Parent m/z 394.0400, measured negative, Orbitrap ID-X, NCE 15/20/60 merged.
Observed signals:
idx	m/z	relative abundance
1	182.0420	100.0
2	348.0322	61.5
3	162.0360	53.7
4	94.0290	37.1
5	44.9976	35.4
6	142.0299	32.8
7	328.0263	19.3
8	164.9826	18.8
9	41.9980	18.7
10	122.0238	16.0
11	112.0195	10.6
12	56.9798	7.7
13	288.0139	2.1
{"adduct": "[M+HCOO]-", "formula": "C14H14F3NO2S2", "smiles": "O=C(CCC(F)(F)F)NCC(O)c1ccc(-c2ccsc2)s1"}
